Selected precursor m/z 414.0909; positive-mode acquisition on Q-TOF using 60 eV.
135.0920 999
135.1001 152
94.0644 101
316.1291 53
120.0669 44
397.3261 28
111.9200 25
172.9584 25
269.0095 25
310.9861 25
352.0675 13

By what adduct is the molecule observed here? [M+Na]+. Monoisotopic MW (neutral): 391.1011. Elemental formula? C18H16ClF2N5O. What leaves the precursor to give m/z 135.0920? C10H5ClF2N3NaO. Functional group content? benzene ring, pyrazole, aryl fluoride, aryl chloride. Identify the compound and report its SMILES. n1(C)ncc2c1CCCC2Nc1cnn(-c2ccc(F)cc2F)c(=O)c1Cl.
